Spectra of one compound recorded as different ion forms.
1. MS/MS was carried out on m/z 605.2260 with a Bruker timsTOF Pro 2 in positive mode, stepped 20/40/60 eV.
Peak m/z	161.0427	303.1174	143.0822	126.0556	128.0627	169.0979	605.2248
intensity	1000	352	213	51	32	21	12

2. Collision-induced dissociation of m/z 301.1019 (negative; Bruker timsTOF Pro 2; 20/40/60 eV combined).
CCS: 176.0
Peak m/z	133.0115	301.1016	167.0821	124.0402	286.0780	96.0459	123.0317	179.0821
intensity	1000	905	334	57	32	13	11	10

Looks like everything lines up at 302.1094 from 605.2260 as [2M+H]+, 302.1092 from 301.1019 as [M-H]- neutral.
{"formula": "C16H18N2O2S", "fragments": "from the [M-H]- precursor, 286.0780 C15H14N2O2S-, 167.0821 C8H11N2O2-, 133.0115 C8H5S-, 124.0402 C6H6NO2-", "smiles": "CC(NC(=O)C1CCNC(=O)C1)c1cc2ccccc2s1"}
